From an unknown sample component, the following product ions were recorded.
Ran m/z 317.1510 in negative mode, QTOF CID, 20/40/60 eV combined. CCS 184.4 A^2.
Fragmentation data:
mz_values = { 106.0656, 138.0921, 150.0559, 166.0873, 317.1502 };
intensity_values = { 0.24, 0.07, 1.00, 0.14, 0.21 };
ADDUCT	[M-H]-
FORMULA	C17H22N2O4
SMILES	Cc1ccc(C(=O)O)cc1NC(=O)CCC(=O)NC1CCCC1
